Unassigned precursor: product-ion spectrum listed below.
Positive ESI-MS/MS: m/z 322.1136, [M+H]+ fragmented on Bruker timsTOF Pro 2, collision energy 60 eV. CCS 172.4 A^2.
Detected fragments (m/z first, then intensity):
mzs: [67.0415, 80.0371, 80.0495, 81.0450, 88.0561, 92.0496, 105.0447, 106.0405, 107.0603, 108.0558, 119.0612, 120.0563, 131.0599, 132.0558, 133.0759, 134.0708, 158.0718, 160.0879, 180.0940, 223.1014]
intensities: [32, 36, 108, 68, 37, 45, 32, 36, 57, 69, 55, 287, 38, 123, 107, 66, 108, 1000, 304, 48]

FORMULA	C14H16FN5OS
SMILES	O=C(NCC1CC(F)CN1c1cccnn1)Nc1ccsc1
